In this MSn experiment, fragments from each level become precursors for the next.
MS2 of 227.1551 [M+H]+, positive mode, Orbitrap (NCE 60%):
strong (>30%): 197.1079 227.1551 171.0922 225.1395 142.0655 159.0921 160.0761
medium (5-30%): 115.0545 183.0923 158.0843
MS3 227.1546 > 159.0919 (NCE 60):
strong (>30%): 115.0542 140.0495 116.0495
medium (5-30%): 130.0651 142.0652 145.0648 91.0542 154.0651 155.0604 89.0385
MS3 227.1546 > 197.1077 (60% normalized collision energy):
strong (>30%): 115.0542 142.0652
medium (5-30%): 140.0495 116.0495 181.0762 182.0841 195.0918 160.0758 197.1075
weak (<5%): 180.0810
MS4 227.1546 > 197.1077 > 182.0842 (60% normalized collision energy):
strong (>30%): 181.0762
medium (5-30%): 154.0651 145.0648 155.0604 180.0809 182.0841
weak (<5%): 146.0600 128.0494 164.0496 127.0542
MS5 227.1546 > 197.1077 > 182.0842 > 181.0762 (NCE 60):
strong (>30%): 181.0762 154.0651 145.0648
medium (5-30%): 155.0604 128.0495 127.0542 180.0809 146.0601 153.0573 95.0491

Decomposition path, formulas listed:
C15H19N2+ -(C5H8)-> C10H11N2+
C15H19N2+ -(C2H6)-> C13H13N2+ -(CH3)-> C12H10N2+ -(H)-> C12H9N2+
So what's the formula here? C15H18N2
Compound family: Aminoquinolines and derivatives
Enter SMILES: Cc1cc(N2CCCCC2)nc2ccccc12
